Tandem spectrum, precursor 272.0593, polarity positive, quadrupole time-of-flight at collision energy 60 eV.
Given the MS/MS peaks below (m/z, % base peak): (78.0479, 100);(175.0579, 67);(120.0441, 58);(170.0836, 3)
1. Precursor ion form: [M+H]+
2. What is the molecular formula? C11H13NO5S
3. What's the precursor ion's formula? C11H14NO5S+
4. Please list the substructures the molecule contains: carboxylic acid, amide, sulfone, benzene ring
5. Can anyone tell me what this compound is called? 3-(2-methanesulfonylpropanamido)benzoic acid
6. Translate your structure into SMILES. CC(C(=O)Nc1cccc(C(=O)O)c1)S(C)(=O)=O
